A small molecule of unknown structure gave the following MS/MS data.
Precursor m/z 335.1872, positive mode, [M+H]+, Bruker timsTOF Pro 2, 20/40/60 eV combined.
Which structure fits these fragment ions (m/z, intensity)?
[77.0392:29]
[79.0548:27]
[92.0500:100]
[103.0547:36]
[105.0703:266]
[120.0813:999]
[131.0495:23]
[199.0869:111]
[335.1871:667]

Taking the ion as [M+H]+, the neutral mass is 335.1872 - 1.0073 = 334.1799 Da.
Of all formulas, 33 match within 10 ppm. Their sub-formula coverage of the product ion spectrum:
C20H22N4O +1.7 ppm, 100%
C17H23FN4O2 -1.7 ppm, 100%
C18H27N2O2P -3.3 ppm, 100%
C15H22F4N4 +5.6 ppm, 99%
C17H26N4OS -8.4 ppm, 100%
Tie-break: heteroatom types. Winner C20H22N4O (+1.7 ppm, RDBE 12); runner-up C17H23FN4O2 needs more element kinds.
Here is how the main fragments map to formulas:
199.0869 C12H11N2O+, loss of C8H12N2
120.0813 C8H10N+, loss of C12H13N3O
105.0703 C8H9+, loss of C12H14N4O
103.0547 C8H7+, loss of C12H16N4O
92.0500 C6H6N+, loss of C14H17N3O
These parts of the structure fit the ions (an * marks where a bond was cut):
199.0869 *C(=O)c1ccn(CCc2ccccc2)n1
120.0813 *CCc1ncccc1C
105.0703 *CCc1ccccc1
103.0547 *CCc1ccccc1
So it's Cc1cccnc1CCNC(=O)c1ccn(CCc2ccccc2)n1, which fits C20H22N4O.
